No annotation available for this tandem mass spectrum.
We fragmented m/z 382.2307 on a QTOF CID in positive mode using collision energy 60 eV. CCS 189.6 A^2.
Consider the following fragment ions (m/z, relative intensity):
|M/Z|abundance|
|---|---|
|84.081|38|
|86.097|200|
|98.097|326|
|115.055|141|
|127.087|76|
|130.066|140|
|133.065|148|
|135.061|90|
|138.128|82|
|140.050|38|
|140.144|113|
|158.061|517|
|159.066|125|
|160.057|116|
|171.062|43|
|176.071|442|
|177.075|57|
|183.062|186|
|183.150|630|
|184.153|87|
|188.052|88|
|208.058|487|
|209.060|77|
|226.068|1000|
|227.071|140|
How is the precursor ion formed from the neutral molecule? [M+H]+. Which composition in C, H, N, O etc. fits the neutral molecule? C20H29F2N3O2. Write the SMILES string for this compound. CC(CNC(=O)N1CCc2ccc(OC(F)F)cc2C1)CN1CCCCC1. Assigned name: 7-(difluoromethoxy)-N-[2-methyl-3-(piperidin-1-yl)propyl]-1,2,3,4-tetrahydroisoquinoline-2-carboxamide.
